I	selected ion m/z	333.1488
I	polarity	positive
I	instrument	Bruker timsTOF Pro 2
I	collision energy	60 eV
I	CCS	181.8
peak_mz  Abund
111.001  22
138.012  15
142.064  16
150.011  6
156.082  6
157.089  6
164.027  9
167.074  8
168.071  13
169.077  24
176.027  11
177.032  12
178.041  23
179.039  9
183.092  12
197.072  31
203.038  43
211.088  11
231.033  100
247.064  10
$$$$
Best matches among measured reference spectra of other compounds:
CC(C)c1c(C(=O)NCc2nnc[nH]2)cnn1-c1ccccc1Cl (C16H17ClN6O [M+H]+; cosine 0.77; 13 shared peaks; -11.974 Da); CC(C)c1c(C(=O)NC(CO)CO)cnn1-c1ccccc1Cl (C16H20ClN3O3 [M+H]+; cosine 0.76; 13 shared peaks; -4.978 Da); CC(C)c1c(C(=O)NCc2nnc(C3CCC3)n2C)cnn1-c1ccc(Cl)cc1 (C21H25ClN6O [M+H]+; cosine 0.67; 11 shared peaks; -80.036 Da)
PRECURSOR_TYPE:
[M+H]+
Formula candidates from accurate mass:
C17H21ClN4O (+3.4 ppm), C15H25O6P (+8.0 ppm), C20H19F3O (+8.2 ppm), C17H26F2S2 (-8.7 ppm); 56 CHNOPSFCl formulas within 10 ppm
Empirical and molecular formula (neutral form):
C17H21ClN4O
Precursor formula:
C17H22ClN4O+
Identify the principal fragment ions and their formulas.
231.033 C12H8ClN2O+; 203.038 C11H8ClN2+; 169.077 C11H9N2+
Structure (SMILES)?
CC(C)c1c(C(=O)N2CCC(N)C2)cnn1-c1cccc(Cl)c1
